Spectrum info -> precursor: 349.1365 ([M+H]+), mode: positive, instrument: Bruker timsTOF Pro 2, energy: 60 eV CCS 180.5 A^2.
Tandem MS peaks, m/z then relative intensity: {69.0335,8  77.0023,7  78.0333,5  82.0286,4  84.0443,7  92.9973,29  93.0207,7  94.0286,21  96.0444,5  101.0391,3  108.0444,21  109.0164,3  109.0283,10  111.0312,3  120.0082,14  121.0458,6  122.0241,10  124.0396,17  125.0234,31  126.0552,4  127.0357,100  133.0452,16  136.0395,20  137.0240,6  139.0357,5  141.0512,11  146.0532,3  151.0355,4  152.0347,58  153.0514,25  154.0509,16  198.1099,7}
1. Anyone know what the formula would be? C18H18F2N2O3
2. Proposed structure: COc1cc(=O)[nH]cc1C(=O)N1CCC(c2c(F)cccc2F)CC1
